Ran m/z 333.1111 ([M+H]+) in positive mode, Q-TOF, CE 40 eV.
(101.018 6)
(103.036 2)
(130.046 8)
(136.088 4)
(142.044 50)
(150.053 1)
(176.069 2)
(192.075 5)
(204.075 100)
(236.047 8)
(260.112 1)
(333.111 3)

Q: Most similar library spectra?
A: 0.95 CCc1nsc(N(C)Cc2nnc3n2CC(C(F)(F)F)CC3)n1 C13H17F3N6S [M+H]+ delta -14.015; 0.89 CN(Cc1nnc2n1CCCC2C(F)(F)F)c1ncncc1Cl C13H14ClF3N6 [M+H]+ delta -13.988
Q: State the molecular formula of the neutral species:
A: C12H15F3N6S
Q: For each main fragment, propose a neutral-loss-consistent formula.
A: 204.075 C8H9F3N3+, 192.075 C7H9F3N3+, 142.044 C5H8N3S+, 136.088 C7H10N3+, 101.018 C3H5N2S+
Q: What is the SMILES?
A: Cc1nsc(N(C)Cc2nnc3n2CC(C(F)(F)F)CC3)n1
